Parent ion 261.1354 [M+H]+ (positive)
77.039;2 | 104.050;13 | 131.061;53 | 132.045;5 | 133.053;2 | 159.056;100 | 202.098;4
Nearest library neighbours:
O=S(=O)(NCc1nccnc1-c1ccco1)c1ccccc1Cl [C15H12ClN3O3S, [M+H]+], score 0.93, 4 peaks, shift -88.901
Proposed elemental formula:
C13H16N4O2
SMILES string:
CNC(=O)C(C)NC(=O)c1ccc2cncn2c1C
What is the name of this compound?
N-methyl-2-({5-methylimidazo[1,5-a]pyridin-6-yl}formamido)propanamide
Instrument:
Bruker timsTOF Pro 2
CE:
40 eV
Collision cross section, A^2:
166.7
